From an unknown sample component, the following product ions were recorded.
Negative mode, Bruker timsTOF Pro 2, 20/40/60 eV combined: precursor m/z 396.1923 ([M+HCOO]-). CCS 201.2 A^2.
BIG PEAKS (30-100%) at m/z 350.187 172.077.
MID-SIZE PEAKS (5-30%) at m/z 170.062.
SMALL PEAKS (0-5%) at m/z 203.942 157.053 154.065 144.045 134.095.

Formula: C21H25N3O2
Smiles: CCCC(C(=O)NC(C)c1ccc2c(c1)CCC(=O)N2)c1ccccn1
Name: N-[1-(2-oxo-1,2,3,4-tetrahydroquinolin-6-yl)ethyl]-2-(pyridin-2-yl)pentanamide
